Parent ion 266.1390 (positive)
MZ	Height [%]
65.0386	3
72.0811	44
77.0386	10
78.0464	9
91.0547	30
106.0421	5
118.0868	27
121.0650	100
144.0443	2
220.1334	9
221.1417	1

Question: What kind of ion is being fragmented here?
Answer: [M+H]+
Question: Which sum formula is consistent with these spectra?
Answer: C14H19NO4
Question: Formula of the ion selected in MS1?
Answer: C14H20NO4+
Question: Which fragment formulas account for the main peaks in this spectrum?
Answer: 121.0650 C8H9O+; 91.0547 C7H7+; 72.0811 C4H10N+
Question: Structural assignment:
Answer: COc1cccc(CC(=O)NC(C(=O)O)C(C)C)c1
Question: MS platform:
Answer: Bruker timsTOF Pro 2
Question: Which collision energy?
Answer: stepped 20/40/60 eV
Question: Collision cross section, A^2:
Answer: 160.5
